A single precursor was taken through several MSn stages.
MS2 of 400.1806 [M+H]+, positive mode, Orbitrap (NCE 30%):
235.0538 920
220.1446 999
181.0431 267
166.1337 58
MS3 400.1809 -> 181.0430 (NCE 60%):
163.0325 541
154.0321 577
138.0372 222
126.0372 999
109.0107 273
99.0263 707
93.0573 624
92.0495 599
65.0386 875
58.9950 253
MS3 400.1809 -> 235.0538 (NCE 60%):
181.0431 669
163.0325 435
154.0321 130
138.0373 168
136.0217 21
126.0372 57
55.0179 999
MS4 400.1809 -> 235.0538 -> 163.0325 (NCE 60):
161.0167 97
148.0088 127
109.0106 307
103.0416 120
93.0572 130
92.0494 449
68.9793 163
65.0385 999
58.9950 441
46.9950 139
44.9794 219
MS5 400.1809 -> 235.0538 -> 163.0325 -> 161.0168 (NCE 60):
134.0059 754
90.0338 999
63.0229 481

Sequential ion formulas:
C20H26N5O2S+ -(C12H17N3O)-> C8H9N2OS+
C20H26N5O2S+ -(C9H15N3)-> C11H11N2O2S+ -(C3H4O2)-> C8H7N2S+ -(H2)-> C8H5N2S+
Determine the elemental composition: C20H25N5O2S
Structure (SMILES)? Cc1cc(C2CCCN(C(=O)CCn3cnc4sc(C)c(C)c4c3=O)C2)n[nH]1
Compound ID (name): 5,6-dimethyl-3-{3-[3-(3-methyl-1H-pyrazol-5-yl)piperidin-1-yl]-3-oxopropyl}-3H,4H-thieno[2,3-d]pyrimidin-4-one
